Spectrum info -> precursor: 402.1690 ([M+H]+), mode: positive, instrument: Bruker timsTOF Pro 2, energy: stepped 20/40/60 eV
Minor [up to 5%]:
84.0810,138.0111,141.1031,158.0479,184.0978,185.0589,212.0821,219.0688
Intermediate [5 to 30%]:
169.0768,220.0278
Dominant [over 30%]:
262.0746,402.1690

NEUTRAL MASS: 401.1619
PRECURSOR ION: C20H25ClN5O2+
FRAGMENTS: 262.0746 C13H13ClN3O+, 220.0278 C10H7ClN3O+, 219.0688 C12H12ClN2+, 169.0768 C11H9N2+, 141.1031 C7H13N2O+
FORMULA: C20H24ClN5O2
RDBE: 11
GROUPS: lactam; urea; benzene ring; pyrazole; aryl chloride
SMILES: CC(C)c1c(NC(=O)N2CC(=O)N(CC3CC3)C2)cnn1-c1ccccc1Cl
